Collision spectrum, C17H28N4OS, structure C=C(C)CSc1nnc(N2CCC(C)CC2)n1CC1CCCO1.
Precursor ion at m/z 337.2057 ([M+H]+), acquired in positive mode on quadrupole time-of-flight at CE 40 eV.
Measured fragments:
Dominant: 253.149 [C12H21N4S+],198.094
Intermediate: 337.207 [C17H29N4OS+],197.086 [C8H13N4S+],183.071 [C7H11N4S+],169.055 [C6H9N4S+],165.114 [C8H13N4+],155.040,142.044,129.024,125.108,98.097 [C6H12N+],85.065 [C5H9O+]
Minor: 251.133 [C12H19N4S+],143.042,116.016
CCS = 181.1
